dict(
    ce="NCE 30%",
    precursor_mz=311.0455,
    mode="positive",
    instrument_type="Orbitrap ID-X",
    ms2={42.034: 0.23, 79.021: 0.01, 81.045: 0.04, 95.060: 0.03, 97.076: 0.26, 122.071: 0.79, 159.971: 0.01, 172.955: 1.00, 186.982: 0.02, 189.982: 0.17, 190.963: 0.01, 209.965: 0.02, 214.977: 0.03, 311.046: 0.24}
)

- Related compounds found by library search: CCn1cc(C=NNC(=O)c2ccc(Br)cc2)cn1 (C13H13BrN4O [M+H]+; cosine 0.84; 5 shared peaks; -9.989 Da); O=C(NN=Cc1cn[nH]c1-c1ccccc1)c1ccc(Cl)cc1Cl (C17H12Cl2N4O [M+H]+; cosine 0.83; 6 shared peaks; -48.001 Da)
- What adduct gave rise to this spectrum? [M+H]+
- Elemental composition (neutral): C13H12Cl2N4O
- State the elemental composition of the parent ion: C13H13Cl2N4O+
- Key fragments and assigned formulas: 189.982 C7H6Cl2NO+; 172.955 C7H3Cl2O+; 122.071 C6H8N3+; 97.076 C5H9N2+; 81.045 C4H5N2+
- What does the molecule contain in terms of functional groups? amide; benzene ring; pyrazole; aryl chloride
- 2D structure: N(N=Cc1cn(C)nc1C)C(=O)c1cc(Cl)ccc1Cl
- Proposed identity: 2,5-dichloro-N'-[(1,3-dimethyl-1H-pyrazol-4-yl)methylene]benzohydrazide
